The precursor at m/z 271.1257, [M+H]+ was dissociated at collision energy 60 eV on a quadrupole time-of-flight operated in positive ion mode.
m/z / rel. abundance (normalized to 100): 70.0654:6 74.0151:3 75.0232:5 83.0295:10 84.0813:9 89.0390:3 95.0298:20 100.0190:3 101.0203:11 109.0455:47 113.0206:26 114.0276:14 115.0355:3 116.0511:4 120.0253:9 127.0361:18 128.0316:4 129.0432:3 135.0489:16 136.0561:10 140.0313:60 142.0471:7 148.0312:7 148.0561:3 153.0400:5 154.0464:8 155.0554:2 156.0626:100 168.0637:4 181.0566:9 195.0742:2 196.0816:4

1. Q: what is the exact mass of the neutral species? 270.1180
2. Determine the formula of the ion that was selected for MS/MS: C13H17F2N2O2+
3. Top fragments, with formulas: 156.0626 C8H8F2N+, 140.0313 C7H4F2N+, 113.0206 C6H3F2+
4. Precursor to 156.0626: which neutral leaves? C5H9NO2
5. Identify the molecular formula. C13H16F2N2O2
6. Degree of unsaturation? 6
7. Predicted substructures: carboxylic acid, tertiary amine, aniline nitrogen, benzene ring, piperazine, aryl fluoride
8. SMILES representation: CC(C(=O)O)N1CCN(c2cc(F)ccc2F)CC1
